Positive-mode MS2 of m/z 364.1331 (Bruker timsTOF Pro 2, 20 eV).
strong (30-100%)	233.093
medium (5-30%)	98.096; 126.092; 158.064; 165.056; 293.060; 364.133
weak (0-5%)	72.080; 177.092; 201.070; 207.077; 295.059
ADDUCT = [M+H]+
NEUTRAL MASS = 363.1253
CANDIDATE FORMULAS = C16H19FN5O2P (-0.6 ppm), C17H21N3O4S (+1.5 ppm), C16H24F2NO2PS (+6.8 ppm), C14H23Cl2N5O2 (+8.1 ppm); 94 CHNOPSFCl formulas within 10 ppm
FORMULA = C17H21N3O4S
FRAGMENTS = 293.060 C13H13N2O4S+, 158.064 C7H12NOS+, 126.092 C7H12NO+, 98.096 C6H12N+
SMILES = COc1cc(OC)cc(-c2nnc(SC(C)C(=O)N3CCCC3)o2)c1
